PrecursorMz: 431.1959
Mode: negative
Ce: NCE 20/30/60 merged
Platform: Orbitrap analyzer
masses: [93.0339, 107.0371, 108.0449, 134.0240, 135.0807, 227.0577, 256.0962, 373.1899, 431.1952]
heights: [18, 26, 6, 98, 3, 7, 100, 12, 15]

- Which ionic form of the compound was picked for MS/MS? [M-H]-
- What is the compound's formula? C26H28N2O4
- Structural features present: amide; benzene ring
- Proposed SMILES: CCOc1ccccc1NC(=O)c1ccc(OCC(=O)Nc2ccccc2C(C)C)cc1
